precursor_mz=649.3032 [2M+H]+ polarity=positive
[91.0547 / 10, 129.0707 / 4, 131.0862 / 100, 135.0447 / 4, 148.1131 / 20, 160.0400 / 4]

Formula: C19H20N2O3
Precursor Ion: C38H41N4O6+
Smiles: O=C(NCc1cccc(C(=O)O)c1)NCC1CC1c1ccccc1
Instrument: Bruker timsTOF Pro 2
Collision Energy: 60 eV
Ccs: 239.7
